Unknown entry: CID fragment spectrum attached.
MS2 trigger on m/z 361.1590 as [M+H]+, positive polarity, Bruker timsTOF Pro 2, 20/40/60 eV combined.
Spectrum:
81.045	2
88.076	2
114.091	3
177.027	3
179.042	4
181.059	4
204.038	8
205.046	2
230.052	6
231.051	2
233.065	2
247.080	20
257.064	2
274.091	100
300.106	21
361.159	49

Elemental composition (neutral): C17H18F2N6O. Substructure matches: alcohol; tertiary amine; benzene ring; piperazine; pyrazole; pyrimidine; aryl fluoride. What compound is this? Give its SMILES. OCCN1CCN(c2ncnc3c2cnn3-c2ccc(F)c(F)c2)CC1.
